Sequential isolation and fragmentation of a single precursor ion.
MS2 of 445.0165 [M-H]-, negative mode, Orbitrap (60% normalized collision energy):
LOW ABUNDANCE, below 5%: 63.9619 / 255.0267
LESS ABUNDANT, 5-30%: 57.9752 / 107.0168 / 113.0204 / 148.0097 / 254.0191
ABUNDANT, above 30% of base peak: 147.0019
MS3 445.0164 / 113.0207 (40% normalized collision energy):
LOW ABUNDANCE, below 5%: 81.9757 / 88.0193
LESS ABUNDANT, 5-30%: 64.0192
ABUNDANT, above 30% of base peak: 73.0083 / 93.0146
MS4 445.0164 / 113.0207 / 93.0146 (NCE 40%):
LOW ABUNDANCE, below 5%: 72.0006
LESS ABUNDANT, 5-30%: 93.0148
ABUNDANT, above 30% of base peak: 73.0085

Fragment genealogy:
C17H15F2N2O4S3-, minus C11H12N2O4S3 gives C6H3F2-, minus FH gives C6H2F-
{"formula": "C17H16F2N2O4S3", "smiles": "CCCS(=O)(=O)c1nc2ccc(NS(=O)(=O)Cc3cc(F)cc(F)c3)cc2s1", "name": "1-(3,5-DIFLUOROPHENYL)-N-[2-(PROPANE-1-SULFONYL)-1,3-BENZOTHIAZOL-6-YL]METHANESULFONAMIDE"}
